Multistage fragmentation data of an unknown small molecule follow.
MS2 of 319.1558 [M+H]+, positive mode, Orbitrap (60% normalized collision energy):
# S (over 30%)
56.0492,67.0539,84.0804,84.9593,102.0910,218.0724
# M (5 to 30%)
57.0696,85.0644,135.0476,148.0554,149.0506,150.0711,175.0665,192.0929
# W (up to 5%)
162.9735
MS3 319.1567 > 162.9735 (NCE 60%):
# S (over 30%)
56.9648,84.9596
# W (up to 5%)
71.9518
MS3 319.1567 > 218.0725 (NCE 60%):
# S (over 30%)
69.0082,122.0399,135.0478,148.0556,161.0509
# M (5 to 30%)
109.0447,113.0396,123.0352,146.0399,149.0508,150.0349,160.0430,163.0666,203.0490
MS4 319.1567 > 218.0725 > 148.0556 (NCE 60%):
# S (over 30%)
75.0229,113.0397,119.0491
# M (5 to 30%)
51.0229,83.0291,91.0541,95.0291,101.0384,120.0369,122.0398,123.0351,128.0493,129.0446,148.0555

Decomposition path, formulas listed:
C16H20FN4O2+ -(C5H11NO)-> C11H9FN3O+
Elemental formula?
C16H19FN4O2
Annotated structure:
Cn1nc(NC(=O)N2CCCC2CO)cc1-c1ccc(F)cc1
Identify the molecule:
N-[5-(4-fluorophenyl)-1-methyl-1H-pyrazol-3-yl]-2-(hydroxymethyl)pyrrolidine-1-carboxamide
